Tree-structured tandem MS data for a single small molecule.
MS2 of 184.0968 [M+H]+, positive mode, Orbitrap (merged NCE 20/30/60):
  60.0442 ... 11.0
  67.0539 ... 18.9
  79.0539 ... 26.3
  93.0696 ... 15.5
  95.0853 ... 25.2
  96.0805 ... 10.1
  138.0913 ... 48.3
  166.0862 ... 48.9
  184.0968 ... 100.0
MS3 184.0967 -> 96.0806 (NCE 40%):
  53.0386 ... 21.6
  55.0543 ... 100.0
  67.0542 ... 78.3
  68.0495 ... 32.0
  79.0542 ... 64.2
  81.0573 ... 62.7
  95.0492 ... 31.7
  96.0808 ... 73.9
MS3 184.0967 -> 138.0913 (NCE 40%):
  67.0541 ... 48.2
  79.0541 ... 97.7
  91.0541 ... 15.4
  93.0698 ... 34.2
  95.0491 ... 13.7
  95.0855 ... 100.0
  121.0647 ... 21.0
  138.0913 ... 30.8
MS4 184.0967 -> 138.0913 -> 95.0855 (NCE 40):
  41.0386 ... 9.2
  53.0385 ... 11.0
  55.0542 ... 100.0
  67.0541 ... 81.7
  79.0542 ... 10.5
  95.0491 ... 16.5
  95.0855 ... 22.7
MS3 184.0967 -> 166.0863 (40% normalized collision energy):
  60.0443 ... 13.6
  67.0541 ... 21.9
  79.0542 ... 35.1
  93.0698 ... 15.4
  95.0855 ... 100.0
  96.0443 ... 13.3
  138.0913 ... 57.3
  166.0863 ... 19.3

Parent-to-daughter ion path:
C9H14NO3+ -(C3H4O3)-> C6H10N+
C9H14NO3+ -(CH2O2)-> C8H12NO+ -(CHNO)-> C7H11+
C9H14NO3+ -(H2O)-> C9H12NO2+
{"formula": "C9H13NO3", "smiles": "O=C1CC2CCC(C(=O)O)CC2N1", "name": "2-oxo-octahydro-1H-indole-6-carboxylic acid"}
